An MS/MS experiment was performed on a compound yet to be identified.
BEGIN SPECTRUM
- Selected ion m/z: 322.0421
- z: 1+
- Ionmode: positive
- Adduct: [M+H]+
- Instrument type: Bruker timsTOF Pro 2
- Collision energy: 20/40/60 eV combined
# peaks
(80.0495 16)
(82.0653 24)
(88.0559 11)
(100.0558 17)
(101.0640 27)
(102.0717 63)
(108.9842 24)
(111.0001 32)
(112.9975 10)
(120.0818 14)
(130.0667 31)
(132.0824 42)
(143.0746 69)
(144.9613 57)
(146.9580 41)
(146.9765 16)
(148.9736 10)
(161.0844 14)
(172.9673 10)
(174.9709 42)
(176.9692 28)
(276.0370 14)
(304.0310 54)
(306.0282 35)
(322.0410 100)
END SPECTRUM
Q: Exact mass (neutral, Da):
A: 321.0335
Q: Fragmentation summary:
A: 304.0310 C13H13Cl2FNO2+; 174.9709 C7H5Cl2O+; 143.0746 C7H10FNO+; 132.0824 C6H11FNO+; 130.0667 C6H9FNO+; 111.0001 C6H4Cl+; 102.0717 C5H9FN+; 101.0640 C5H8FN+
Q: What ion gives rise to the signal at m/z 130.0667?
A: C6H9FNO+
Q: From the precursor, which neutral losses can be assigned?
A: H2O (water) to 304.0310
Q: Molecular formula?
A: C13H14Cl2FNO3
Q: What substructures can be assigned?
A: amide; alcohol; benzene ring; pyrrolidine; aryl chloride
Q: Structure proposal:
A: O=C(COc1ccc(Cl)c(Cl)c1)N1CC(F)CC1CO
